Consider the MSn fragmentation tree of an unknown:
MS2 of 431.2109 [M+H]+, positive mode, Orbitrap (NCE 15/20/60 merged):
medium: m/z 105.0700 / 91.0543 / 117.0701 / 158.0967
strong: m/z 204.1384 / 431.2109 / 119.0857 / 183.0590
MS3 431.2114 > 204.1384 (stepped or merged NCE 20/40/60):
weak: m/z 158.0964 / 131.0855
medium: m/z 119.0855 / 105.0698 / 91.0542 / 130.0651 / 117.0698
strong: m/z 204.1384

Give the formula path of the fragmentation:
C22H31N4O3S+ -(C9H13N3O2S)-> C13H18NO+
Proposed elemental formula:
C22H30N4O3S
Give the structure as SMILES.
Cc1ccc(C(CN2CCOCC2)NC(=O)C(=O)NCCc2sc(C)nc2C)cc1
